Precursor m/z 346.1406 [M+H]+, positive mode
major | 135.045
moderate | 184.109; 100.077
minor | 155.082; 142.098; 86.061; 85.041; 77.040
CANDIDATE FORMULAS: C17H25ClFNOS (+1.1 ppm), C17H19N3O5 (+2.5 ppm), C9H22Cl2FN9 (-7.5 ppm); 62 CHNOPSFCl formulas within 10 ppm
FORMULA: C17H19N3O5
FRAGMENTS: 184.109 C8H14N3O2+; 135.045 C8H7O2+; 100.077 C5H10NO+; 85.041 C3H5N2O+
DIAGNOSTIC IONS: 135.045 = methylenedioxybenzyl or methoxybenzoyl, 100.077 = methylene-morpholinium, 77.040 = phenyl
SMILES: Cc1nnc(C2CN(C(=O)Cc3ccc4c(c3)OCO4)CC(C)O2)o1
INSTRUMENT: Bruker timsTOF Pro 2
COLLISION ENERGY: 40 eV
CCS: 174.8
